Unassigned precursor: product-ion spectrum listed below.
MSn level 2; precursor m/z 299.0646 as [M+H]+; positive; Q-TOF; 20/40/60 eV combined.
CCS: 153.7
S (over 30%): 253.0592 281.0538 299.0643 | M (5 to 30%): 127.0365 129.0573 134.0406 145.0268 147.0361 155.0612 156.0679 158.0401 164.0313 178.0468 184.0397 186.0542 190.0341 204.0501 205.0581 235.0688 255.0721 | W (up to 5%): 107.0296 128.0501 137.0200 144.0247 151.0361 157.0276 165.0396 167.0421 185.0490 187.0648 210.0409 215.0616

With [M+H]+ as the ion type, we get M = 299.0646 - 1.0073 = 298.0573.
How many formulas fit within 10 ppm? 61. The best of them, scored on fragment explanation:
C13H9F3N2O3 +2.7 ppm, 100%
C11H6N8O3 +3.5 ppm, 92%
C13H12F2N2O2S -4.8 ppm, 98%
C11H14N4O2S2 +5.1 ppm, 96%
C7H10F3N6O2P +6.1 ppm, 100%
Candidate C13H9F3N2O3 preferred (+2.7 ppm, RDBE 9); candidates such as C7H10F3N6O2P achieve the same coverage only with more heteroatom kinds.
Taking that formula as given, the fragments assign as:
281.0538 C13H8F3N2O2+, loss of water (H2O)
255.0721 C12H10F3N2O+, loss of carbon dioxide (CO2)
253.0592 C12H8F3N2O+, loss of formic acid (or H2O + CO) (CH2O2)
156.0679 C10H8N2+, loss of C3H2F3O3
145.0268 C7H4F3+, loss of C6H6N2O3
Parts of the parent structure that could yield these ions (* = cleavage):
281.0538 *C(=O)c1nn(-c2ccccc2C(F)(F)F)c(C)cc1=O
255.0721 *c1nn(-c2ccccc2C(F)(F)F)c(C)cc1=O
253.0592 *c1nn(-c2ccccc2C(F)(F)F)c(C)cc1=O
145.0268 *c1ccccc1C(F)(F)F
Identification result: 6-methyl-4-oxo-1-[2-(trifluoromethyl)phenyl]-1,4-dihydropyridazine-3-carboxylic acid (C13H9F3N2O3) with SMILES Cc1cc(=O)c(C(=O)O)nn1-c1ccccc1C(F)(F)F.
